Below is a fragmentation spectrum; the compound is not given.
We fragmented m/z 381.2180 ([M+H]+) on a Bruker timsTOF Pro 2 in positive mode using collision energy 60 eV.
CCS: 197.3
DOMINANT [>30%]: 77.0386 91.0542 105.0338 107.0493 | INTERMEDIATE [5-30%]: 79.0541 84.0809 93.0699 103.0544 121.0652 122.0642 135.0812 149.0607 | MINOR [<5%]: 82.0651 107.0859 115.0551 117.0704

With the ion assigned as [M+H]+, the free molecule has mass 381.2180 - 1.0073 = 380.2107.
Mass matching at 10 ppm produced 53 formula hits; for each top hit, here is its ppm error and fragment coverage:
C16H28N8OS +0.1 ppm, 100%
C20H29FN2O4 -1.1 ppm, 99%
C23H28N2O3 +1.9 ppm, 99%
C20H32N2O3S -6.9 ppm, 100%
Tie-break: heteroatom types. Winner C23H28N2O3 (+1.9 ppm, RDBE 11); runner-up C16H28N8OS needs more element kinds.
Assign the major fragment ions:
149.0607 C9H9O2+, loss of C14H20N2O
121.0652 C8H9O+, loss of C15H20N2O2
107.0493 C7H7O+, loss of C16H22N2O2
105.0338 C7H5O+, loss of C16H24N2O2; benzoyl
91.0542 C7H7+, loss of C16H22N2O3; benzyl/tropylium
84.0809 C5H10N+, loss of C18H19NO3; tetrahydropyridinium (piperidine type)
77.0386 C6H5+, loss of C17H24N2O3; phenyl
Assign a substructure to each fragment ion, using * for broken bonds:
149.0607 *Oc1ccccc1CCC(*)=O
121.0652 *c1ccccc1OCC
107.0493 *C(=O)c1ccccc1
105.0338 *C(=O)c1ccccc1
Hence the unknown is c1(C(=O)NC2CCN(C(=O)CCc3ccccc3OCC)CC2)ccccc1, corresponding to C23H28N2O3.
